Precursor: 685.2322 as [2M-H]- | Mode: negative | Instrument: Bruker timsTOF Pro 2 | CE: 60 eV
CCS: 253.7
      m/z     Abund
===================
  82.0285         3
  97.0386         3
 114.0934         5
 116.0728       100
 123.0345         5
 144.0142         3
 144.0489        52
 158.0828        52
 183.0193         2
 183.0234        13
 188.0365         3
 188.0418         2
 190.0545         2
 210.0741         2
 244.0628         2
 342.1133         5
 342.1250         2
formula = C14H21N3O5S
groups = carboxylic acid, amide, thioether
smiles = c1c(NC(=O)C(C)SCC(=O)NC(C(=O)O)C(C)C)noc1C
